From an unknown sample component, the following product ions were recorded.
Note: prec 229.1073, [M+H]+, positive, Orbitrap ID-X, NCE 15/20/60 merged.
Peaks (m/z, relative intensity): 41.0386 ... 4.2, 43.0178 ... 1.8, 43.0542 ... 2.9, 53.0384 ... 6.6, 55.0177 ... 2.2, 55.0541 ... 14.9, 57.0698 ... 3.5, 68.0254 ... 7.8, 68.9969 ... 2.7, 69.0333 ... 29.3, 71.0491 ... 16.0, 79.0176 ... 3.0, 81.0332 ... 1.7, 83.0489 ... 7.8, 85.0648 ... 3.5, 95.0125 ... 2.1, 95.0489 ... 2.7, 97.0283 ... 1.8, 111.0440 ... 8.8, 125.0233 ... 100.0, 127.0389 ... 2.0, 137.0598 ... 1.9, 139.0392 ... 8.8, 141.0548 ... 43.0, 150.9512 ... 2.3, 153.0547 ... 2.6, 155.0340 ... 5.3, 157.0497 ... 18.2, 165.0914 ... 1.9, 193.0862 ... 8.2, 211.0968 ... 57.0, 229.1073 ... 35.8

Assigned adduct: [M+H]+. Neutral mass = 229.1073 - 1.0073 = 228.1000 Da.
7 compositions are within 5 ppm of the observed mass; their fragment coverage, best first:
C11H16O5 +1.1 ppm, 97%
C9H18F2O2S +2.0 ppm, 78%
C12H12N4O -4.8 ppm, 29%
C7H12F4N4 +0.9 ppm, 9%
C12H20S2 -2.7 ppm, 9%
m/z 165.0914 fits C10H13O2+ from C11H16O5 but has no sub-formula in C9H18F2O2S.
best_formula=C11H16O5 ppm_error=+1.1 rdbe=4
Assign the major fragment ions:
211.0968 C11H15O4+, loss of water (H2O)
157.0497 C7H9O4+, loss of C4H8O
141.0548 C7H9O3+, loss of C4H8O2
139.0392 C7H7O3+, loss of C4H10O2
125.0233 C6H5O3+, loss of C5H12O2
111.0440 C6H7O2+, loss of C5H10O3
71.0491 C4H7O+, loss of C7H10O4
69.0333 C4H5O+, loss of C7H12O4
55.0541 C4H7+, loss of C7H10O5
Suggested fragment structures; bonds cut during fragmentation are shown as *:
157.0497 *C(O)c1cc(OC)cc(=O)o1
141.0548 *C(*)c1cc(OC)cc(=O)o1
139.0392 *C(*)c1cc(OC)cc(=O)o1
125.0233 *c1cc(OC)cc(=O)o1
The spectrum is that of (1'S,2'R)-LL-P880gamma, C11H16O5, SMILES CCCC(O)C(O)c1cc(OC)cc(=O)o1.
